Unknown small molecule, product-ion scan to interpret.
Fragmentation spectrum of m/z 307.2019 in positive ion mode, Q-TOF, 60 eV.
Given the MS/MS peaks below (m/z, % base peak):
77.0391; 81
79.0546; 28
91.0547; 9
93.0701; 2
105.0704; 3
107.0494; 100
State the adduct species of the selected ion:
[M+H]+
exact_mass_neutral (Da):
306.1943
Report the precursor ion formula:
C17H27N2O3+
Which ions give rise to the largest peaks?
107.0494 C7H7O+, 91.0547 C7H7+, 79.0546 C6H7+, 77.0391 C6H5+
The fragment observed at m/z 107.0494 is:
C7H7O+
Which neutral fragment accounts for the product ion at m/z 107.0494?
C10H20N2O2
Indicative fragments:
91.0547 = benzyl/tropylium, 77.0391 = phenyl
Neutral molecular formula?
C17H26N2O3
double_bond_equivalents:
6
Which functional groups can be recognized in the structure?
amide; tertiary amine; benzene ring; morpholine
What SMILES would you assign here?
CNC(=O)C1CN(Cc2cccc(OCC(C)C)c2)CCO1
